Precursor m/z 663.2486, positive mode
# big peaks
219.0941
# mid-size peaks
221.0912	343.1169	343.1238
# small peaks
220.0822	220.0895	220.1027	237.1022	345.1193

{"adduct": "[2M+Na]+", "formula": "C15H20N4O2S", "groups": "urea; thiazole", "smiles": "Cc1nc2c(s1)CCCC2CN(C)C(=O)Nc1nocc1C", "name": "3-methyl-1-(4-methyl-1,2-oxazol-3-yl)-3-[(2-methyl-4,5,6,7-tetrahydro-1,3-benzothiazol-4-yl)methyl]urea", "instrument": "Bruker timsTOF Pro 2", "collision_energy": "40 eV", "ccs": "261.7"}
